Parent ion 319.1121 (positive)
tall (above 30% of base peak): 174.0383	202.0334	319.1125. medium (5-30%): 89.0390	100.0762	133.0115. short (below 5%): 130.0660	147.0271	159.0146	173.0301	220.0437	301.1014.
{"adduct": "[M+H]+", "formula": "C16H18N2O3S", "fragments": "202.0334 C11H8NOS+, 174.0383 C10H8NS+, 159.0146 C9H5NS+, 100.0762 C5H10NO+, 89.0390 C7H5+", "rdbe": "9", "smiles": "C1(O)CC(CO)N(C(=O)c2cccc(-c3csc(C)n3)c2)C1", "instrument": "Bruker timsTOF Pro 2", "collision_energy": "20/40/60 eV combined", "ccs": "177.0"}
